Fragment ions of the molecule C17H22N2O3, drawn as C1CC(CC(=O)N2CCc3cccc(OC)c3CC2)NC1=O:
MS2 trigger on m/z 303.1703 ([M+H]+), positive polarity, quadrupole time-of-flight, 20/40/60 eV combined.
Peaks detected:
84.045 246 C4H6NO+
91.055 122 C7H7+
119.086 110 C9H11+
149.096 364 C10H13O+
161.096 158 C11H13O+
178.123 961 C11H16NO+
220.134 587 C13H18NO2+
303.171 999 C17H23N2O3+
